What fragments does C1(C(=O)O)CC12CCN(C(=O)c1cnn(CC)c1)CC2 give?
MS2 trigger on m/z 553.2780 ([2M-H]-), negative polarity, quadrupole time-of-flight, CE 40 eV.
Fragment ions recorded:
276.1354 100 C14H18N3O3-
232.1454 9 C13H18N3O-
205.1349 4 C12H17N2O-
Collision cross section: 226.0
